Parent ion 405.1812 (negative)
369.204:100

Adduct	[M+Cl]-
Formula	C19H26N6O2
Smiles	c1cnn(C)c1C1C(NC(=O)Cc2c(C)nn(C)c2C)CC(=O)N1C1CC1
Instrument	Orbitrap ID-X
Collision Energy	20% (normalized)
